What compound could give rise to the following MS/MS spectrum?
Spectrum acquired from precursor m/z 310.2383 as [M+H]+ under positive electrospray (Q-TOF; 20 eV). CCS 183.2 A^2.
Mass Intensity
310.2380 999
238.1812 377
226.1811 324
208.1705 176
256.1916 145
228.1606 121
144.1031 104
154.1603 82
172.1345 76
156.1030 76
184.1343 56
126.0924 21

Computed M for [M+H]+: 310.2383 - 1.0073 = 309.2310
Even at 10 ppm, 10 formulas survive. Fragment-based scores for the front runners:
C11H31N7OS -0.2 ppm, 76%
C18H31NO3 +2.0 ppm, 100%
C12H32N5O2P +5.4 ppm, 90%
C11H28FN7O2 +7.0 ppm, 90%
Highest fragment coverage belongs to C18H31NO3, which deviates by +2.0 ppm and has RDBE 4.
How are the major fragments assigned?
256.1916 C14H26NO3+, loss of C4H6
238.1812 C14H24NO2+, loss of C4H8O
228.1606 C12H22NO3+, loss of C6H10
226.1811 C13H24NO2+, loss of C5H8O
208.1705 C13H22NO+, loss of C5H10O2
172.1345 C9H18NO2+, loss of C9H14O
156.1030 C8H14NO2+, loss of C10H18O
154.1603 C10H20N+, loss of C8H12O3
144.1031 C7H14NO2+, loss of C11H18O
For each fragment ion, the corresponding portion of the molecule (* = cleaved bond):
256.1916 *N(C(=O)CCOC1CCOCC1)C1CCCCC1
238.1812 *C(*)OCCC(=O)N(CC1CC1)C1CCCCC1
228.1606 *N(CC1CC1)C(=O)CCOC1CCOCC1
226.1811 *OCCC(=O)N(CC1CC1)C1CCCCC1
Conclusion: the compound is O=C(CCOC1CCOCC1)N(CC1CC1)C1CCCCC1, formula C18H31NO3.
